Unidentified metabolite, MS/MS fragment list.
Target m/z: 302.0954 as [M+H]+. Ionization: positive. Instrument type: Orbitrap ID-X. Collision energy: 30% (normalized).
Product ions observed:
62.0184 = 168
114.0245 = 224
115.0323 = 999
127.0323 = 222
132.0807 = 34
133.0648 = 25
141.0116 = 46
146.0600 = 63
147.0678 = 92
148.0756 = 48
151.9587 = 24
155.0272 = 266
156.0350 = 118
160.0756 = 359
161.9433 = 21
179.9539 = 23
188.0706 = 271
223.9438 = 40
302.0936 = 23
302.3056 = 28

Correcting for [M+H]+, the parent compound comes out at 302.0954 - 1.0073 = 301.0881 Da.
Within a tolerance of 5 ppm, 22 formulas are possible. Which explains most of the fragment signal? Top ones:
C15H15N3O2S -1.2 ppm, 96%
C7H17ClFN7OS -2.2 ppm, 86%
C8H12FN9OS +3.9 ppm, 88%
Given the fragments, C15H15N3O2S is the most plausible formula (-1.2 ppm; RDBE 10).
Explained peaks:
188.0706 C11H10NO2+, loss of C4H6N2S
160.0756 C10H10NO+, loss of C5H6N2OS
156.0350 C6H8N2OS+, loss of C9H8NO
155.0272 C6H7N2OS+, loss of C9H9NO
147.0678 C9H9NO+, loss of C6H7N2OS
146.0600 C9H8NO+, loss of C6H8N2OS
127.0323 C5H7N2S+, loss of C10H9NO2
115.0323 C4H7N2S+, loss of C11H9NO2
114.0245 C4H6N2S+, loss of C11H10NO2
Product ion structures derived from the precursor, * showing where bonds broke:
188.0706 *C(=O)COc1cccc2c1ccn2C
160.0756 *COc1cccc2c1ccn2C
156.0350 *CC(=O)Nc1ncc(C)s1
155.0272 *CC(=O)Nc1ncc(C)s1
What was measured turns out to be Cc1cnc(NC(=O)COc2cccc3c2ccn3C)s1, i.e. C15H15N3O2S.
